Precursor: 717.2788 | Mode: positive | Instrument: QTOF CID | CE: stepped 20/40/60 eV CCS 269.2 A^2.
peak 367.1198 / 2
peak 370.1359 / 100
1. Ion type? [2M+Na]+
2. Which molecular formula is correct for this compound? C15H20F3N3O3
